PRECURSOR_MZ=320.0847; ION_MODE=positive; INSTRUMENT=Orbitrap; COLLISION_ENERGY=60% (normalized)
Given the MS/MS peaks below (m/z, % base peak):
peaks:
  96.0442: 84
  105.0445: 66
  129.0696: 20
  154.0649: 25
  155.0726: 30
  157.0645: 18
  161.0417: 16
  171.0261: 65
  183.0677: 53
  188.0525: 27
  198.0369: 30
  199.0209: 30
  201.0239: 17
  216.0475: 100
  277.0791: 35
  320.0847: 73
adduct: [M+H]+
formula: C18H13N3OS
groups: benzene ring; pyridine; thiophene; pyrimidine
smiles: Cc1sc2nc(-c3ccccn3)[nH]c(=O)c2c1-c1ccccc1
name: Antimicrobial agent-21
